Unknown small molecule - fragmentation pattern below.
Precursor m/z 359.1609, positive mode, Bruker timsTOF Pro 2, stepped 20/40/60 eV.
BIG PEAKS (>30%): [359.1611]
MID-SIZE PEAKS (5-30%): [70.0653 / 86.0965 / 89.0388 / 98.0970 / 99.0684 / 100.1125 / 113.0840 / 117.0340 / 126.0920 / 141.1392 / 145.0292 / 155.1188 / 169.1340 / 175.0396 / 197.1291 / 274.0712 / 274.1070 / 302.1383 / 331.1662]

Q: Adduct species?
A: [M+H]+
Q: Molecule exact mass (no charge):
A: 358.1529
Q: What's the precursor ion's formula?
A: C19H23N2O5+
Q: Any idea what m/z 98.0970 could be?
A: C6H12N+
Q: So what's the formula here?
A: C19H22N2O5
Q: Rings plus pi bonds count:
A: 10
Q: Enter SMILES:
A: CCCN1CCCN(C(=O)COc2ccc3ccc(=O)oc3c2)CC1=O
